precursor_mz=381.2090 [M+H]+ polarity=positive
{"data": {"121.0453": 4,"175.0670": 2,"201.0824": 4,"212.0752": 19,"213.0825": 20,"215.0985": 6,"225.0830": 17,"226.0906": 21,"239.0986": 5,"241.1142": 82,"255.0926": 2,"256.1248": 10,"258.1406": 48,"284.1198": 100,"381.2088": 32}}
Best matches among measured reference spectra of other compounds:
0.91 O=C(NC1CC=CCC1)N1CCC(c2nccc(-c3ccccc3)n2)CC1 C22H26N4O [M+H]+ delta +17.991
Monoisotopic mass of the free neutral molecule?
380.2012
Which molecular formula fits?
C22H25FN4O
Which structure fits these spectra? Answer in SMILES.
c1cc(-c2ccc(F)cc2)nc(C2CCN(C(=O)NC3CC=CCC3)CC2)n1
Which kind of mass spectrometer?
Bruker timsTOF Pro 2
Energy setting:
stepped 20/40/60 eV
CCS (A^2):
195.9
